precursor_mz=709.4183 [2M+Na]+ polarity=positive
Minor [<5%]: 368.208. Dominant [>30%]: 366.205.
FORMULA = C21H29NO3
INSTRUMENT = Bruker timsTOF Pro 2
COLLISION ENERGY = 20 eV
CCS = 266.3
